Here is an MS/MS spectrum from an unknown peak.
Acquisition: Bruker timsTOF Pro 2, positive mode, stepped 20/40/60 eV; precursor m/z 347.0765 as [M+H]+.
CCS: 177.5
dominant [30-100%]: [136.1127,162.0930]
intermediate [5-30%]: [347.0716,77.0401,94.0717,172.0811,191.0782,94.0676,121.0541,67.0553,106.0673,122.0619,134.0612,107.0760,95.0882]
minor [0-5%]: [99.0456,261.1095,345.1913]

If [M+H]+ is correct, the neutral compound is 347.0765 - 1.0073 = 346.0692 Da.
The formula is C17H19BrN2O (+3.3 ppm, RDBE 9).
Identify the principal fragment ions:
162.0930 C10H12NO+, loss of C7H8BrN
136.1127 C9H14N+, loss of C8H6BrNO
121.0541 C7H7NO+, loss of C10H13BrN
94.0676 C6H8N+, loss of C11H12BrNO
77.0401 C6H5+, loss of C11H15BrN2O; phenyl
Bond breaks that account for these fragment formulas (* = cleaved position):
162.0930 *C(=O)c1cc(C)n(C2CC2)c1C
136.1127 *c1cc(C)n(C2CC2)c1C
121.0541 *C(=O)c1cc(C)n(*)c1C
94.0676 *c1cc(C)n(*)c1C
Verdict: Cc1cc(Br)ccc1NC(=O)c1cc(C)n(C2CC2)c1C (formula C17H19BrN2O).
